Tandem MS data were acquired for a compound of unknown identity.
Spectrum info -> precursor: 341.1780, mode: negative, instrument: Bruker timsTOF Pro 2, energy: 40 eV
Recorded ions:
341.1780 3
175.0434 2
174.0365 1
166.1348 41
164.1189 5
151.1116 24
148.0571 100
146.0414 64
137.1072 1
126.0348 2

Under [M-H]-, neutral M equals 341.1780 + 1.0073 = 342.1853 Da.
Elemental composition C19H23FN4O (-0.9 ppm, RDBE 10), picked from 41 formulas within 10 ppm.
Peak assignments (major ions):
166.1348 C9H16N3-, loss of C10H6FNO
164.1189 C9H14N3-, loss of C10H8FNO
148.0571 C9H7FN-, loss of C10H15N3O
146.0414 C9H5FN-, loss of C10H17N3O
Portions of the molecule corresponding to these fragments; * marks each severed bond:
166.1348 *Nc1cc(CCC(C)C)nn1C
164.1189 *Nc1cc(CCC(C)C)nn1C
148.0571 *Cc1c[nH]c2cc(F)ccc12
146.0414 *Cc1c[nH]c2cc(F)ccc12
Pretty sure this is CC(C)CCc1cc(NC(=O)Cc2c[nH]c3cc(F)ccc23)n(C)n1 - formula checks out as C19H23FN4O.
